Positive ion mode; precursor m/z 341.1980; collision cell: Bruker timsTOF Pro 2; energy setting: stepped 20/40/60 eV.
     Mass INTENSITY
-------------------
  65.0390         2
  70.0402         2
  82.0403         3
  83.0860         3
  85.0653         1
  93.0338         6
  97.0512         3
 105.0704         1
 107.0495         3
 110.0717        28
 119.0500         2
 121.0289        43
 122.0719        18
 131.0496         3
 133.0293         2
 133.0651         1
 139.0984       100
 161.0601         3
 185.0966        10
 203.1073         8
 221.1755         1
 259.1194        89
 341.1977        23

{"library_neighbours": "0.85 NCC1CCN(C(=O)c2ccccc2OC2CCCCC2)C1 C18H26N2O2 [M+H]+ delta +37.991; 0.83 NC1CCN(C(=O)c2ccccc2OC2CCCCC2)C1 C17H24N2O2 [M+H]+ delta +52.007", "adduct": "[M+H]+", "formula": "C19H24N4O2", "fragments": "259.1194 C13H15N4O2+, 139.0984 C6H11N4+, 122.0719 C6H8N3+, 121.0289 C7H5O2+, 110.0717 C5H8N3+", "smiles": "O=C(NCc1nncn1C1CC1)c1ccccc1OC1CCCCC1"}
